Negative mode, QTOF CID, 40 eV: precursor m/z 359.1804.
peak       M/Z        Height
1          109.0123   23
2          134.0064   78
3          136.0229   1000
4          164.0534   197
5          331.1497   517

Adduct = [M-H]-
Candidate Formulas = C20H28N2O2S (+1.5 ppm), C14H31Cl2FN4O (+4.9 ppm), C16H28N2O7 (-5.5 ppm); 62 CHNOPSFCl formulas within 10 ppm
Formula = C20H28N2O2S
Neutral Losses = C2H4 (ethylene) to 331.1497
Smiles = CC(C)(C)C(=O)N1CCC(C(=O)NC2CCSc3ccccc32)CC1
Name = N-(3,4-dihydro-2H-1-benzothiopyran-4-yl)-1-(2,2-dimethylpropanoyl)piperidine-4-carboxamide
